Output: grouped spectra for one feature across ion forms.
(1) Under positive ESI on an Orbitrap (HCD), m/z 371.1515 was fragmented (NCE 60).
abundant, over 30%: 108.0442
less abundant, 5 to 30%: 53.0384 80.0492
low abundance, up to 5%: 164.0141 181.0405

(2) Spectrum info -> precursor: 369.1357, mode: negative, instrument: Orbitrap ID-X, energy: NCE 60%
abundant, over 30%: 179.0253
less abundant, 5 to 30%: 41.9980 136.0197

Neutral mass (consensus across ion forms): 370.1442 from 371.1515 as [M+H]+, 370.1430 from 369.1357 as [M-H]-
Formula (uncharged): C19H19FN4O3
Top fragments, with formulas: from the [M+H]+ precursor, 108.0442 C6H6NO+, 80.0492 C5H6N+, 53.0384 C4H5+
SMILES: Cn1cccc1C(=O)N1CCC(n2c(=O)[nH]c3ccc(F)cc3c2=O)CC1
